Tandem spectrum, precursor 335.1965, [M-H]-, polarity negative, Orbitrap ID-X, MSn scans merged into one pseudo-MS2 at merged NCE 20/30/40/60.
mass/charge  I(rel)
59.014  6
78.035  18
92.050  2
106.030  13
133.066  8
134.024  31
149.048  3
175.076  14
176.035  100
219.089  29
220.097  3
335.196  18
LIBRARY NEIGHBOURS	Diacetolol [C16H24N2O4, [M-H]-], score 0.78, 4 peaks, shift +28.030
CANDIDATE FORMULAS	C13H29ClN6O2 (-0.8 ppm), C18H31ClF2O (+1.9 ppm), C18H28N2O4 (-3.4 ppm), C16H27F3N2O2 (+3.9 ppm), C14H24N8O2 (+4.6 ppm); 11 CHNOPSFCl formulas within 5 ppm
FORMULA	C18H28N2O4
CLASS	Organooxygen compounds / Carbonyl compounds
NAME	acebutolol
SMILES	CCCC(=O)Nc1ccc(OCC(O)CNC(C)C)c(C(C)=O)c1
